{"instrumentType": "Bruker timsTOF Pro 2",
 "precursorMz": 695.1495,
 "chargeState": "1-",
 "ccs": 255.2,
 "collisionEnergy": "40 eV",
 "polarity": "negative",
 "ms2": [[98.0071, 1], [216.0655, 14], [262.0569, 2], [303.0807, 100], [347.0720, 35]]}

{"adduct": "[2M-H]-", "neutral_mass": "348.0780", "formula": "C16H16N2O5S", "name": "2-{2-[(3,4-dihydro-2H-1,5-benzodioxepin-7-yl)formamido]ethyl}-1,3-thiazole-4-carboxylic acid", "smiles": "O=C(NCCc1nc(C(=O)O)cs1)c1ccc2c(c1)OCCCO2"}
